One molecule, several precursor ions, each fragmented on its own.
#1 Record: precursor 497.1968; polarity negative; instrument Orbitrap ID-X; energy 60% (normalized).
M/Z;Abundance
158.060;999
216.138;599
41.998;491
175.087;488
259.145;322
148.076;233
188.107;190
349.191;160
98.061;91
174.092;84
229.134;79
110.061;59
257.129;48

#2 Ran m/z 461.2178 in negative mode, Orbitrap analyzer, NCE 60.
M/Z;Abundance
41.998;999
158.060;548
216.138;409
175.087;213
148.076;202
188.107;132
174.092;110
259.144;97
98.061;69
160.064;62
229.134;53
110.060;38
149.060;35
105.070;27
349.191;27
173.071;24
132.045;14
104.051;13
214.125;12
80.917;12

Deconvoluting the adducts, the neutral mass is 462.2274 from 497.1968 as [M+Cl]-; 462.2251 from 461.2178 as [M-H]-.
Question: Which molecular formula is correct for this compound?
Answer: C26H30N4O4
Question: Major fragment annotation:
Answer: from the [M+Cl]- precursor, 259.145 C15H19N2O2-; 216.138 C14H18NO-; 175.087 C10H11N2O-; 158.060 C10H8NO-; 41.998 CNO-
Question: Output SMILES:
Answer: Cc1cc(C)cc(C(=O)N2CCCC(C(=O)NCc3cccc(C4(C)NC(=O)NC4=O)c3)C2)c1
